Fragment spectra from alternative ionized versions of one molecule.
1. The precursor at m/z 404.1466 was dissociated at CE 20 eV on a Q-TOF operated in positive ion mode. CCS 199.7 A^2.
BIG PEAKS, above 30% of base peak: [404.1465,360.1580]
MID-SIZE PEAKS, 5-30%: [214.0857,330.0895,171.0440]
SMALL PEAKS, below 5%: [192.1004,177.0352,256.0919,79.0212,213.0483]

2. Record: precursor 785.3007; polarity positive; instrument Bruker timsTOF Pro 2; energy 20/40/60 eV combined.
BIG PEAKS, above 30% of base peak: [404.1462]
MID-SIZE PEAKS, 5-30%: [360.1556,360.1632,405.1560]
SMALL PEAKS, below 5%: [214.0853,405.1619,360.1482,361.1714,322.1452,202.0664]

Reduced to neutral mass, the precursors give 381.1574 from 404.1466 as [M+Na]+, 381.1557 from 785.3007 as [2M+Na]+.
{"formula": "C22H23NO5", "fragments": "from the [M+Na]+ precursor, 360.1580 C21H23NNaO3+, 214.0857 C13H12NO2+, 171.0440 C11H7O2+", "smiles": "COc1cc2c(cc1OC)C(CC(=O)O)N(C(=O)C1Cc3ccccc31)CC2"}
